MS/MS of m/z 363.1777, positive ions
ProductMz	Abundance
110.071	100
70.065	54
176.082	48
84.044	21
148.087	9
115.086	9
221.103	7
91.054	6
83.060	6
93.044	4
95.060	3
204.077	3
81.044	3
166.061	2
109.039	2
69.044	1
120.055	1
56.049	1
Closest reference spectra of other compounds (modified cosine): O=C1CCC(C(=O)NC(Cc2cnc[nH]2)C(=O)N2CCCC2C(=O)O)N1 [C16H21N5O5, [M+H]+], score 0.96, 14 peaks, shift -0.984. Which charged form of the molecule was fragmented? [M+H]+. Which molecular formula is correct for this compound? C16H22N6O4. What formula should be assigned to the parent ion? C16H23N6O4+. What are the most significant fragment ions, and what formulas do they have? 176.082 C9H10N3O+, 148.087 C8H10N3+, 110.071 C5H8N3+, 84.044 C4H6NO+, 70.065 C4H8N+. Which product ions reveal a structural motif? 110.071 = histidine immonium, 70.065 = pyrrolinium (proline/pyrrolidine immonium). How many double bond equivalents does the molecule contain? 9. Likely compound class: Amino acids, peptides, and analogues. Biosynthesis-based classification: Amino acids and Peptides; Small peptides. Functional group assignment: amide; lactam; pyrrolidine; imidazole. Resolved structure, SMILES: NC(=O)C1CCCN1C(=O)C(Cc1cnc[nH]1)NC(=O)C1CCC(=O)N1. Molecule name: protirelin. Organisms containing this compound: Homo sapiens. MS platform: Orbitrap ID-X. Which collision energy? 60% (normalized).
